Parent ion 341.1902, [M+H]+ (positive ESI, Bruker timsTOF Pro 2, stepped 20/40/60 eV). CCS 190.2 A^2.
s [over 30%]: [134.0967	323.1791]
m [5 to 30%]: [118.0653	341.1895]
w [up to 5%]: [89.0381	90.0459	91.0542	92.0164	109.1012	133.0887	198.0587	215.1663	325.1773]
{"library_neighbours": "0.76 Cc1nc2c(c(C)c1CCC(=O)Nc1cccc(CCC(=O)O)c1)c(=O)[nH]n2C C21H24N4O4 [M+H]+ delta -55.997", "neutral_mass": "340.1821", "formula": "C17H28N2O3S", "fragments": "323.1791 C17H27N2O2S+; 134.0967 C9H12N+; 91.0542 C7H7+", "smiles": "CC(NCc1ccc(S(=O)(=O)N(C)C)cc1)C1(O)CCCCC1", "name": "4-({[1-(1-hydroxycyclohexyl)ethyl]amino}methyl)-N,N-dimethylbenzene-1-sulfonamide"}
